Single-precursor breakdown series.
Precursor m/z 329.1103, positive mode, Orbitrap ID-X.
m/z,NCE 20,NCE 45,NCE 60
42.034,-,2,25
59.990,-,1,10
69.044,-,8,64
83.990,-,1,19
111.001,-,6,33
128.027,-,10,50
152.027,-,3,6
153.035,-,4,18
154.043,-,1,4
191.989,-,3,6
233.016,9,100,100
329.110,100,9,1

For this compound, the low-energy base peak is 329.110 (C13H21N4O2S2+) and the high-energy base peak is 233.016 (C6H9N4O2S2+).
Q: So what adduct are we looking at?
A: [M+H]+
Q: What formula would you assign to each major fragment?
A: 233.016 C6H9N4O2S2+; 153.035 C6H7N3S+; 59.990 CH2NS+; 42.034 C2H4N+
Q: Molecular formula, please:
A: C13H20N4O2S2
Q: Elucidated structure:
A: O=S(=O)(NC1CCCCCC1)c1c(C)nc2sc(C)nn12
